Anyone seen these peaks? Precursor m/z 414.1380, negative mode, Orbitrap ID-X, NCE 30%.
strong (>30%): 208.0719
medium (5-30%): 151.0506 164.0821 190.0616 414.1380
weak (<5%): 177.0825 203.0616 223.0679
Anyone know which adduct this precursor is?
[M-H]-
What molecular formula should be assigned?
C20H19F2N5O3
Product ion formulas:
190.0616 C9H8N3O2-
From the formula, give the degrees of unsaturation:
13
Annotated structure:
Cn1c(=O)c2cc(C(=O)NC3CCN(c4ccc(F)cc4F)C3)cnc2n(C)c1=O
